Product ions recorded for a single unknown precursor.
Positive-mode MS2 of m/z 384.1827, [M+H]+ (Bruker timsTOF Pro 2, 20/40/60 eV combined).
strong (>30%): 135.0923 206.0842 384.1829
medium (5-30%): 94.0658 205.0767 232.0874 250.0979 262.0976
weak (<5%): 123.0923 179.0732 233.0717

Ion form [M+H]+; neutral M computed as 384.1827 - 1.0073 = 383.1754.
Got 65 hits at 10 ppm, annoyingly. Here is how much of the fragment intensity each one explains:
C20H22FN5O2 -0.9 ppm, 100%
C11H24F2N9O2P -1.1 ppm, 99%
C23H21N5O +2.1 ppm, 100%
C21H26N3O2P -2.2 ppm, 100%
Parsimony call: C23H21N5O (+2.1 ppm, RDBE 16) beats C20H22FN5O2, which covers the fragments equally but needs more heteroatom kinds.
Key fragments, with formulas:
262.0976 C16H12N3O+, loss of C7H10N2
250.0979 C15H12N3O+, loss of C8H10N2
233.0717 C15H9N2O+, loss of C8H13N3
232.0874 C15H10N3+, loss of C8H12N2O
206.0842 C14H10N2+, loss of C9H12N3O
205.0767 C14H9N2+, loss of C9H13N3O
135.0923 C8H11N2+, loss of C15H11N3O
123.0923 C7H11N2+, loss of C16H11N3O
Suggested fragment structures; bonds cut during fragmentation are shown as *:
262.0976 *CNC(=O)c1cc(-c2ccncc2)nc2ccccc12
250.0979 *NC(=O)c1cc(-c2ccncc2)nc2ccccc12
233.0717 *C(=O)c1cc(-c2ccncc2)nc2ccccc12
206.0842 *c1cc(-c2ccncc2)nc2ccccc12
We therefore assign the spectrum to Cn1nc(C2CC2)cc1CNC(=O)c1cc(-c2ccncc2)nc2ccccc12, a compound of formula C23H21N5O.
